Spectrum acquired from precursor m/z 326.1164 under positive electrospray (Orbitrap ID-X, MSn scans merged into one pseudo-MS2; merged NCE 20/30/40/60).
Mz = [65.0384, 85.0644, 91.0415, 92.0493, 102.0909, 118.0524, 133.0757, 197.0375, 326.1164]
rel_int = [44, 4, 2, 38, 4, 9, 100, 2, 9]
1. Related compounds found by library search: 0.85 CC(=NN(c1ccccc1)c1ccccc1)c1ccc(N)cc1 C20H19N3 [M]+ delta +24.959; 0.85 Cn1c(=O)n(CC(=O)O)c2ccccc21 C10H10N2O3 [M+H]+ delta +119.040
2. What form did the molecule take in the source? [M+H]+
3. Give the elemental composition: C14H19N3O4S
4. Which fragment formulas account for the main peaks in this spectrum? 133.0757 C8H9N2+; 92.0493 C6H6N+; 65.0384 C5H5+
5. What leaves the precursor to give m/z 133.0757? C6H11NO4S
6. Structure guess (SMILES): CN1c2ccccc2N(CC(=O)NCC2CCCO2)S1(=O)=O
